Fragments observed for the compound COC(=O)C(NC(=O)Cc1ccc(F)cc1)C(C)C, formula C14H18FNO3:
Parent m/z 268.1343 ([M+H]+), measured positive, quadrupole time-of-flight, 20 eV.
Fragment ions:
High [over 30%]:
72.0814 [C4H10N+] 109.0453 [C7H6F+] 132.1024 [C6H14NO2+] 208.1138 [C12H15FNO+]
Low [up to 5%]:
236.1086 [C13H15FNO2+] 268.1364 [C14H19FNO3+]
Collision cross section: 156.8
